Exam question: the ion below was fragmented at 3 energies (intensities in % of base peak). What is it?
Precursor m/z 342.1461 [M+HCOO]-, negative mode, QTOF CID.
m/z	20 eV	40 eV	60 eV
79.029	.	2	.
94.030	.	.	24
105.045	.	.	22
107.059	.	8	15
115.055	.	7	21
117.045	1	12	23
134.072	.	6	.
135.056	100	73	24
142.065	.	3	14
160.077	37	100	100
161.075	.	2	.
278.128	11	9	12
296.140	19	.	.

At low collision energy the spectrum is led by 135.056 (C7H7N2O-); at high energy, 160.077 (C10H10NO-) takes over.
Interpreted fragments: 296.140 C17H18N3O2-, 278.128 C17H16N3O-, 160.077 C10H10NO-, 142.065 C10H8N-, 135.056 C7H7N2O-, 117.045 C7H5N2-, 115.055 C9H7-, 105.045 C6H5N2-. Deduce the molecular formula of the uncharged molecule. C17H19N3O2. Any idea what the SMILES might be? O=C(NC1CC(O)C1n1cccn1)C1Cc2ccccc2C1.
